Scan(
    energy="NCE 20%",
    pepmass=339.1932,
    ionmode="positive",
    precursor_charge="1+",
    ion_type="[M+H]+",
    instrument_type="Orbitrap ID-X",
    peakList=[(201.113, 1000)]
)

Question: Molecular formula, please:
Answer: C18H22N6O
Question: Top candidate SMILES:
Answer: n1ccc(C#N)nc1N1CCC(COc2nc(C)nc(C)c2C)CC1
